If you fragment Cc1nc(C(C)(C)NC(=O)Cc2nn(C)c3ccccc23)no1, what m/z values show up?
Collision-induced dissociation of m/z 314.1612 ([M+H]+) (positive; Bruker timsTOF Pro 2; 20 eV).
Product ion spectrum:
masses: [173.071, 145.077, 142.098, 314.162, 190.098, 172.087, 125.071, 230.130]
heights: [100, 73, 51, 49, 42, 31, 28, 15]
